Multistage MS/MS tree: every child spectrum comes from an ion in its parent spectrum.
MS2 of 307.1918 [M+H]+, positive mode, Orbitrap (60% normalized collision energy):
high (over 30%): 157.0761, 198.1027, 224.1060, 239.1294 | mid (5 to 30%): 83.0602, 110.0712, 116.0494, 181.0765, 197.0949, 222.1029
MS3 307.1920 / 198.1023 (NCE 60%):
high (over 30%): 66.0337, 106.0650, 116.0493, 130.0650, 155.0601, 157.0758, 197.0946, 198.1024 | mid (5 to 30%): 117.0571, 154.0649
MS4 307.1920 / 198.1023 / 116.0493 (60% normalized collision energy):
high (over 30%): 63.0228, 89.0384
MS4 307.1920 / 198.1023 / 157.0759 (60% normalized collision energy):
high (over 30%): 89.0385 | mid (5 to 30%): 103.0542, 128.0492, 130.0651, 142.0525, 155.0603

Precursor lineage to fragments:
C19H23N4+, minus C7H11N gives C12H12N3+, minus C2H3N gives C10H9N2+
formula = C19H22N4
name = N-cyclopentyl-2,5-dimethyl-3-phenylpyrazolo[1,5-a]pyrimidin-7-amine
smiles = Cc1cc(NC2CCCC2)n2nc(C)c(-c3ccccc3)c2n1
